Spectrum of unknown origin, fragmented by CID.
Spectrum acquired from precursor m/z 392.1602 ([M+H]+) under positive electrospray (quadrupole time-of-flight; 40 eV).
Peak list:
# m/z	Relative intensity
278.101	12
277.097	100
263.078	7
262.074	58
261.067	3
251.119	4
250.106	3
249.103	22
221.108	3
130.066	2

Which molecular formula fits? C22H21N3O4
2D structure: c1c(C(=O)N2CCC(C(=O)O)C2)c(-c2ccccc2OC)nn1-c1ccccc1
